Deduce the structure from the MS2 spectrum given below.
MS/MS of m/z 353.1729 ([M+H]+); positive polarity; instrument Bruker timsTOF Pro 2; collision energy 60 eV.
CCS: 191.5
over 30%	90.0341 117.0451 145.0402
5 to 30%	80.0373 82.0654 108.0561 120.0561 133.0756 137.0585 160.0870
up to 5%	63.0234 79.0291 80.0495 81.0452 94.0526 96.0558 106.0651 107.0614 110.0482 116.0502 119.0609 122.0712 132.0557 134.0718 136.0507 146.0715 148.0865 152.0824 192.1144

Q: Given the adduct [M+H]+, what is the neutral mass? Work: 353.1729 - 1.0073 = 352.1656 Da.
Against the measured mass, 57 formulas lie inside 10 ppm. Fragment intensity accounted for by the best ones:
C15H21FN6O3 -0.8 ppm, 100%
C16H25N4O3P -2.3 ppm, 100%
C18H20N6O2 +2.4 ppm, 100%
C13H21ClN10 +4.8 ppm, 100%
C17H24N2O6 +6.2 ppm, 100%
Explained-intensity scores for C18H20N6O2 and C13H21ClN10 are indistinguishable; the molecular formula is C18H20N6O2 (+2.4 ppm, RDBE 12).
Sub-formulas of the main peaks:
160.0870 C9H10N3+, loss of C9H11N3O2
145.0402 C8H5N2O+, loss of C10H16N4O
120.0561 C6H6N3+, loss of C12H15N3O2
117.0451 C7H5N2+, loss of C11H16N4O2
90.0341 C6H4N+, loss of C12H17N5O2
Result: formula C18H20N6O2, SMILES COC1CC(CNC(=O)c2ccc3[nH]ncc3c2)N(c2ccncn2)C1
